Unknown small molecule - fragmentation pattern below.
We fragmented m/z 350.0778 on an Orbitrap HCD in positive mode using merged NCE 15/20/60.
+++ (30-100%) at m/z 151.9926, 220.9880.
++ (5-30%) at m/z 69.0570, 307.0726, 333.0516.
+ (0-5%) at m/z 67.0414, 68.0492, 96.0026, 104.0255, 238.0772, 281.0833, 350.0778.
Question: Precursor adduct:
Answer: [M+H]+
Question: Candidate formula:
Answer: C13H14F3N3O3S
Question: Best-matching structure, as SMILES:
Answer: FC(F)(F)[S+]([O-])c1ccccc1C(=O)N1CCC(NC(N)=O)C1
